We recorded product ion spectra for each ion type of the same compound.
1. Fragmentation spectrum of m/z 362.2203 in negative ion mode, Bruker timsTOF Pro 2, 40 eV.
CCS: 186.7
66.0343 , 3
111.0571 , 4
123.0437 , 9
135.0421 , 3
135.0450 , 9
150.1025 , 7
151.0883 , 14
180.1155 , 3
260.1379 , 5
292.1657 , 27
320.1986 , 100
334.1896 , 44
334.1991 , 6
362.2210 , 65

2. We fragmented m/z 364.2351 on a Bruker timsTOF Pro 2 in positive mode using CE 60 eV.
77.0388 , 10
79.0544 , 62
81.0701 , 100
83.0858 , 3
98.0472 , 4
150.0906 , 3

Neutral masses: 363.2276 from 362.2203 as [M-H]-; 363.2278 from 364.2351 as [M+H]+.
{"formula": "C18H29N5O3", "fragments": "from the [M+H]+ precursor, 81.0701 C6H9+, 79.0544 C6H7+, 77.0388 C6H5+", "smiles": "COCCC1(C(=O)N2CCC(N(C)Cc3cc(=O)[nH]c(N)n3)C2)CCC1"}
